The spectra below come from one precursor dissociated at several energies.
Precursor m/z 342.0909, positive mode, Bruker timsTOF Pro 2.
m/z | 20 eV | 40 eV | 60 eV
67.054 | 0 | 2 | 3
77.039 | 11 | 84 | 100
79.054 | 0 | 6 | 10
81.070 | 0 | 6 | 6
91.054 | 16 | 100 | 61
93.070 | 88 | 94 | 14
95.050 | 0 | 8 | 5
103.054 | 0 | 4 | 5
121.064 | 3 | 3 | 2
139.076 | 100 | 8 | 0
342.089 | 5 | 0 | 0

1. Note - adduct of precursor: [M+H]+
2. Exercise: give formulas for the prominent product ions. 93.070 C7H9+, 91.054 C7H7+, 77.039 C6H5+
3. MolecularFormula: C16H17ClFNO4
4. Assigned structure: O=C(O)C(NC(=O)C1CC12CCOCC2)c1ccc(Cl)c(F)c1
